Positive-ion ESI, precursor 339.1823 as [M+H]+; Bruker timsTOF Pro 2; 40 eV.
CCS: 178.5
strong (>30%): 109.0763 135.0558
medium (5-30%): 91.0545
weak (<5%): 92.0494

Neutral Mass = 338.1743
Precursor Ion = C19H23N4O2+
Fragments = 135.0558 C7H7N2O+, 109.0763 C6H9N2+, 91.0545 C7H7+
Diagnostic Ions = 91.0545 = benzyl/tropylium
Formula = C19H22N4O2
Rdbe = 11
Groups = lactam, urea, benzene ring, pyridine
Smiles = Cc1cc(NC(=O)NCC2CC(=O)N(Cc3ccccc3)C2)ccn1
